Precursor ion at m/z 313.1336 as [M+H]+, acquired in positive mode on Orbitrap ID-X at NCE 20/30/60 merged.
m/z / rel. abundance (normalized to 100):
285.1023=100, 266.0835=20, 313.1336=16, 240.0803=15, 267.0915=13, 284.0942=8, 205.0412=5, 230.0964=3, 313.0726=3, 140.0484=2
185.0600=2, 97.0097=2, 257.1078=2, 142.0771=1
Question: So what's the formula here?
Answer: C21H16N2O
Question: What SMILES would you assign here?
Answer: CCOc1nc2c(c(-c3ccccc3)c1C#N)Cc1ccccc1-2
Question: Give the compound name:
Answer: 2-ethoxy-4-phenyl-5H-indeno[1,2-b]pyridine-3-carbonitrile
